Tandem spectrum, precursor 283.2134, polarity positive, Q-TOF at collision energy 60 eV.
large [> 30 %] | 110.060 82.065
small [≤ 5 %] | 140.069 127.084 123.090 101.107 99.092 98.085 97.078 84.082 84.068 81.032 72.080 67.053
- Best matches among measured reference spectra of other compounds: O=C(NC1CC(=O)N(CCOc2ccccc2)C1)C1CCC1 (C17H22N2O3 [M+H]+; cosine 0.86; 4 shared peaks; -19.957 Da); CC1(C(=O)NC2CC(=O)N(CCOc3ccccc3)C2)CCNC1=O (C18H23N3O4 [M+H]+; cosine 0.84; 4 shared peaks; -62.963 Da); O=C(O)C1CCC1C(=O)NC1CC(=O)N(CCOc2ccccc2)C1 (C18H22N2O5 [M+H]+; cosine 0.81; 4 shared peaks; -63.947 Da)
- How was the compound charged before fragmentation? [M+H]+
- Proposed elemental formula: C14H26N4O2
- Exercise: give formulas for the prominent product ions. 110.060 C6H8NO+, 82.065 C5H8N+, 72.080 C4H10N+
- RDBE: 4
- Functional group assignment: amide; lactam; secondary amine; tertiary amine; piperazine
- Any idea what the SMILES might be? CC1CN(C(=O)C2CC(=O)N(CCN(C)C)C2)CCN1
